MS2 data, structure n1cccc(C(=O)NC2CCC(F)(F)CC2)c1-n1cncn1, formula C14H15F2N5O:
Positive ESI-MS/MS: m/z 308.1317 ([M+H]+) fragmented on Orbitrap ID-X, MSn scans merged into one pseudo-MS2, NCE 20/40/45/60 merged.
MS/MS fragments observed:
|m/z|norm. int. %|
|---:|---:|
|308.1323|29|
|173.0459|100|
|163.0613|10|
|146.0348|19|
|136.0505|6|
|118.0399|12|
|91.0290|6|
|90.0338|5|
|82.0287|23|
|81.0447|10|
|64.0181|14|
